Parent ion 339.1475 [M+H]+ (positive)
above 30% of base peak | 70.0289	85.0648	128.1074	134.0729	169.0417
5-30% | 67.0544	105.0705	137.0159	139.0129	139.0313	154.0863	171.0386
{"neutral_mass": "338.1397", "formula": "C17H23ClN2O3", "fragments": "169.0417 C9H10ClO+, 154.0863 C8H12NO2+, 139.0313 C8H8Cl+, 137.0159 C8H6Cl+, 128.1074 C7H14NO+, 105.0705 C8H9+, 85.0648 C5H9O+, 70.0289 C3H4NO+", "groups": "methoxy; urea; benzene ring; morpholine; aryl chloride", "smiles": "COCC(NC(=O)N1CCOC2CCCC21)c1ccc(Cl)cc1", "instrument": "Bruker timsTOF Pro 2", "collision_energy": "40 eV", "ccs": "182.2"}
